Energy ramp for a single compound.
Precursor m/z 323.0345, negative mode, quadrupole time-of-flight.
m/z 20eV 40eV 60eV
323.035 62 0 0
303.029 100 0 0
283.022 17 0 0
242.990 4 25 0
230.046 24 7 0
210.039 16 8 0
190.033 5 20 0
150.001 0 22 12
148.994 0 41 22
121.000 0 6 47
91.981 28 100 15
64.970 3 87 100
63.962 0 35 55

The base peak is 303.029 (C11H12FN2O3S2-) when the collision energy is low and 64.970 (HO2S-) when it is high.
- State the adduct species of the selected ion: [M-H]-
- Fragment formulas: 303.029 C11H12FN2O3S2-, 283.022 C11H11N2O3S2-, 242.990 C8H7N2O3S2-, 230.046 C10H10F2NOS-, 210.039 C10H9FNOS-, 190.033 C10H8NOS-, 91.981 CH2NO2S-, 64.970 HO2S-
- Empirical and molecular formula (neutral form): C11H14F2N2O3S2
- Structure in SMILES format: CNS(=O)(=O)c1csc(C(=O)N(CC(F)F)C2CC2)c1
